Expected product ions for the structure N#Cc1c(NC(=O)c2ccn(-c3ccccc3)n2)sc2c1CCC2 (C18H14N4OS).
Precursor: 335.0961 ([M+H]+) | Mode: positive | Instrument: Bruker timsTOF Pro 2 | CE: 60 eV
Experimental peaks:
mass/charge: 77.039 89.039 104.050 111.026 115.042 115.054 116.050 121.011 138.037 142.053 170.072 171.056 317.086
RelativeIntensity: 193 278 125 28 54 45 999 24 20 576 86 597 21
